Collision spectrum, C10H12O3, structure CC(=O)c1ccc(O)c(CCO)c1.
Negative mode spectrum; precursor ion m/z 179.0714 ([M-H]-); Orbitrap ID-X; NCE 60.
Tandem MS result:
m/e         abundance % ion
===================================
41.0030     3.5         C2HO-
92.0266     37.6        C6H4O-
93.0344     38.7        C6H5O-
95.0137     10.7
106.0422    100.0       C7H6O-
107.0501    70.4        C7H7O-
108.0215    11.2
109.0293    17.9
117.0345    3.3         C8H5O-
118.0423    58.5        C8H6O-
119.0501    36.1        C8H7O-
120.0216    5.0         C7H4O2-
121.0294    42.0        C7H5O2-
122.0373    15.8        C7H6O2-
123.0087    3.0
134.0373    14.5        C8H6O2-
135.0451    8.3         C8H7O2-
146.0373    4.2         C9H6O2-
149.0608    24.0        C9H9O2-
161.0609    29.1        C10H9O2-
